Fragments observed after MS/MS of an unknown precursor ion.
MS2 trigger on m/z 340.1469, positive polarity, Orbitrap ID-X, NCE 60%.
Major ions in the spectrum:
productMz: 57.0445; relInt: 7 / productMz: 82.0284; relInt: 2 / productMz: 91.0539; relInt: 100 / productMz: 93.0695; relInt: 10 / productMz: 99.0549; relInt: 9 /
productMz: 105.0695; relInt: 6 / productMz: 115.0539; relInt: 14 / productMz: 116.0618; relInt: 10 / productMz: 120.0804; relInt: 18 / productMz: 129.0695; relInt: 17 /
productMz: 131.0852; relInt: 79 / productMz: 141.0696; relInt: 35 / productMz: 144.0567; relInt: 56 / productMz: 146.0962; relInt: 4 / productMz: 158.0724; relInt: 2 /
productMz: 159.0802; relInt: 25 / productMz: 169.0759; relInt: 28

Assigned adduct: [M+H]+. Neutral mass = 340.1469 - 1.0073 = 339.1396 Da.
Taking C19H21N3OS from the 27 candidates at 5 ppm (-2.7 ppm error, RDBE 11).
Key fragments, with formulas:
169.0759 C11H9N2+, loss of C8H13NOS
159.0802 C11H11O+, loss of C8H11N3S
141.0696 C11H9+, loss of C8H13N3OS
131.0852 C10H11+, loss of C9H11N3OS
91.0539 C7H7+, loss of C12H15N3OS; benzyl/tropylium
Parts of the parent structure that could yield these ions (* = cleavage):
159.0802 *C(=O)C1CC1c1ccc(C)cc1
131.0852 *C1CC1c1ccc(C)cc1
Note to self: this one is Cc1ccc(C2CC2C(=O)NNC(=S)NCc2ccccc2)cc1, C19H21N3OS.
